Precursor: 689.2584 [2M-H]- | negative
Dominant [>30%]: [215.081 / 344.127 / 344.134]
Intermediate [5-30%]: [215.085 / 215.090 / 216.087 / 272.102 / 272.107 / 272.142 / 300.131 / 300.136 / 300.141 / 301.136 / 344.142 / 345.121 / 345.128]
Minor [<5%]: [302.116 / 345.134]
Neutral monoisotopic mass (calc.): 345.1325
What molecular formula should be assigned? C17H19N3O5
Fragment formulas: 344.127 C17H18N3O5-, 302.116 C15H16N3O4-, 300.136 C16H18N3O3-, 272.142 C15H18N3O2-, 215.081 C12H11N2O2-
SMILES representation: c1cc(-c2cnco2)ccc1C(=O)N(CCNC(C)=O)C(C)C(=O)O
Which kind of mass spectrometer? Bruker timsTOF Pro 2
Energy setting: 40 eV
Collision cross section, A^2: 257.2
